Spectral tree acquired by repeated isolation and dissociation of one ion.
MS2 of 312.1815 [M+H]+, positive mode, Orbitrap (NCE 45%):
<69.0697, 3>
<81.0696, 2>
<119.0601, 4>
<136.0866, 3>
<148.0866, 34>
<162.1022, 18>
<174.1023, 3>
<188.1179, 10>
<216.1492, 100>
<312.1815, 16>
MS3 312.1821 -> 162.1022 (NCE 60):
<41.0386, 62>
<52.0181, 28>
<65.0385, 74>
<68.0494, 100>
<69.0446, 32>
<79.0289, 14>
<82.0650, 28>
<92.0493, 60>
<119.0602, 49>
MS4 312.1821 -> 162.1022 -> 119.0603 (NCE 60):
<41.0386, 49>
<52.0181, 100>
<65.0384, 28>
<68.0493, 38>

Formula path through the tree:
C17H22N5O+ -(C8H10N2O)-> C9H12N3+ -(C2H5N)-> C7H7N2+
formula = C17H21N5O
smiles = c1cnc(OCC2CCN(c3ccnc(C4CC4)n3)CC2)cn1
